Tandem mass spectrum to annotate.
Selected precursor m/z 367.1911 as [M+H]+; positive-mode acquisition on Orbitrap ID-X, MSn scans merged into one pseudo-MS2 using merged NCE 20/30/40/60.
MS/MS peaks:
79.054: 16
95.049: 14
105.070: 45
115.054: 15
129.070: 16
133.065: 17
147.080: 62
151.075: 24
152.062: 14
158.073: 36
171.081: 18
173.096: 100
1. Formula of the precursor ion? C23H27O4+
2. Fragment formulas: 173.096 C12H13O+; 171.081 C12H11O+; 158.073 C11H10O+; 151.075 C9H11O2+; 147.080 C10H11O+; 133.065 C9H9O+; 105.070 C8H9+; 79.054 C6H7+
3. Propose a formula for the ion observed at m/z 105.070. C8H9+
4. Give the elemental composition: C23H26O4
5. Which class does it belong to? Lipids and lipid-like molecules > Steroids and steroid derivatives > Pregnane steroids
6. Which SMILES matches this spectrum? O(CC(=O)C1=CCC2C3CCC4=CC(=O)C=CC4(C)C3=CCC12C)C(C)=O
